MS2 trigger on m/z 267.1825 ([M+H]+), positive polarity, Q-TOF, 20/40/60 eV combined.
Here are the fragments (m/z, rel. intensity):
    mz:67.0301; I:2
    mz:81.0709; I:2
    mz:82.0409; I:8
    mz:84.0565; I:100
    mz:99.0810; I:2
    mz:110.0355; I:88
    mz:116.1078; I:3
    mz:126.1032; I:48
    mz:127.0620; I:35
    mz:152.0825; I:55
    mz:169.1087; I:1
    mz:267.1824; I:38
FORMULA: C13H22N4O2
SMILES: CC(C)n1nccc1NC(=O)NC1(C)CCOCC1
